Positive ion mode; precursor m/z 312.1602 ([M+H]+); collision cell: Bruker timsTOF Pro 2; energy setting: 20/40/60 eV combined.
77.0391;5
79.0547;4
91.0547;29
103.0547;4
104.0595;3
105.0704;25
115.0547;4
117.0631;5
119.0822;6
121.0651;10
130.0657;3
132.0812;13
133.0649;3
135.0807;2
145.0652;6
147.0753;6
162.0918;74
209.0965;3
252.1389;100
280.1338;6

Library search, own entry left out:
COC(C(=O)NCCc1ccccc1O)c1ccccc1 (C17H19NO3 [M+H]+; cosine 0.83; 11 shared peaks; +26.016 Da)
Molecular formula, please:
C19H21NO3
Assign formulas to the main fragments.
280.1338 C18H18NO2+; 252.1389 C17H18NO+; 162.0918 C10H12NO+; 145.0652 C10H9O+; 132.0812 C9H10N+; 121.0651 C8H9O+; 105.0704 C8H9+; 91.0547 C7H7+
Notable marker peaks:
91.0547 = benzyl/tropylium, 77.0391 = phenyl
Predicted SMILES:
COC(C(=O)N1CCOc2ccc(C)cc2C1)c1ccccc1
